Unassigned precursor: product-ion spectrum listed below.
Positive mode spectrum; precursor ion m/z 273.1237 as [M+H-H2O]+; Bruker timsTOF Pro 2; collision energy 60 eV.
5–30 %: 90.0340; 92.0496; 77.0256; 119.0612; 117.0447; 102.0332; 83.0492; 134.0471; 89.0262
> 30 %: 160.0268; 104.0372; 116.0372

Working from [M+H-H2O]+: M = 273.1237 + 17.0033 = 290.1270 Da.
Accurate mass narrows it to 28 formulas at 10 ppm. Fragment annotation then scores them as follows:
C15H18N2O4 +1.1 ppm, 100%
C10H19ClN6O2 +4.1 ppm, 78%
C9H19N6O3P +4.7 ppm, 100%
C8H15FN8O3 +6.5 ppm, 100%
Coverage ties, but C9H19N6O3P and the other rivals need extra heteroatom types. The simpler C15H18N2O4 is right (+1.1 ppm; RDBE 8).
Which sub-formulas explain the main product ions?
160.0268 C8H4N2O2+, loss of C7H13O
119.0612 C7H7N2+, loss of C8H10O3
117.0447 C7H5N2+, loss of C8H12O3
116.0372 C7H4N2+, loss of C8H13O3
104.0372 C6H4N2+, loss of C9H13O3
102.0332 C7H4N+, loss of C8H13NO3
92.0496 C6H6N+, loss of C9H11NO3
90.0340 C6H4N+, loss of C9H13NO3
83.0492 C5H7O+, loss of C10H10N2O2
Structural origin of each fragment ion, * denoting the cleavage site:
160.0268 *Oc1ccc(C#N)cc1NC(*)=O
119.0612 *Nc1cc(C#N)ccc1*
117.0447 *Nc1cc(C#N)ccc1*
116.0372 *Nc1cc(C#N)ccc1*
Our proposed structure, CC(C)(CC(=O)O)CC(=O)Nc1cc(C#N)ccc1OC, matches the formula C15H18N2O4.
